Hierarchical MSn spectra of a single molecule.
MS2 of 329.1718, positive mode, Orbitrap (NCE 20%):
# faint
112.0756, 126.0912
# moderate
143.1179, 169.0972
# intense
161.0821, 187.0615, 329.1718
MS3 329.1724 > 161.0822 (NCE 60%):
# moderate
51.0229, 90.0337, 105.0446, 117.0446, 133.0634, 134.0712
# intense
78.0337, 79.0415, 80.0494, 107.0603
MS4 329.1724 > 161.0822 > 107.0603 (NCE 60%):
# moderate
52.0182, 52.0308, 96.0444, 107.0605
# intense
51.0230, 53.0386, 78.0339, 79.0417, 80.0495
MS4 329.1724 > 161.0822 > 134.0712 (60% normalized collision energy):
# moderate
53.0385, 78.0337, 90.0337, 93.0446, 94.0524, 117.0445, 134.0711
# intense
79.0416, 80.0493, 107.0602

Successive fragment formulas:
C16H21N6O2+ -(C8H12N2O2)-> C8H9N4+ -(C2H2N2)-> C6H7N2+
C16H21N6O2+ -(C8H12N2O2)-> C8H9N4+ -(CHN)-> C7H8N3+
Which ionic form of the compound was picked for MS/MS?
[M+H]+
Top-ranked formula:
C16H20N6O2
So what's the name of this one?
3-[2-(1-methyl-5-oxopyrrolidin-3-yl)ethyl]-1-[1-(pyridin-4-yl)-1H-pyrazol-4-yl]urea
Report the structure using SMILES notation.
CN1CC(CCNC(=O)Nc2cnn(-c3ccncc3)c2)CC1=O
